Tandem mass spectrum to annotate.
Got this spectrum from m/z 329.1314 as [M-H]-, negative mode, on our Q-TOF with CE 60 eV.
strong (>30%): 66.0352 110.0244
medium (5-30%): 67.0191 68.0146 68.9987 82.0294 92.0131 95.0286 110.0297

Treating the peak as [M-H]- leaves a neutral of 329.1314 + 1.0073 = 330.1387 Da.
Considering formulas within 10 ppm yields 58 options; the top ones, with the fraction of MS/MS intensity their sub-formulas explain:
C15H20F2N2O4 -1.3 ppm, 100%
C18H19FN2O3 +2.1 ppm, 100%
C18H22N2O2S -4.6 ppm, 100%
C12H20FN6O2P +5.3 ppm, 100%
Fragments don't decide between C18H19FN2O3 and C15H20F2N2O4 here. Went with C18H19FN2O3 (+2.1 ppm, RDBE 10).
With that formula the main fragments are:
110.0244 C5H4NO2-, loss of C13H14FNO
95.0286 C6H4F-, loss of C12H14N2O3
92.0131 C5H2NO-, loss of C13H16FNO2
82.0294 C4H4NO-, loss of C14H14FNO2
67.0191 C4H3O-, loss of C14H15FN2O2
66.0352 C4H4N-, loss of C14H14FNO3
Substructure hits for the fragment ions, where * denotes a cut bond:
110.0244 *c1ccc(C(N)=O)o1
95.0286 *c1ccc(F)cc1
67.0191 *c1ccc(*)o1
Solution: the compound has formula C18H19FN2O3 and SMILES NC(=O)c1ccc(C(=O)NC(c2ccc(F)cc2)C2CCCC2)o1.
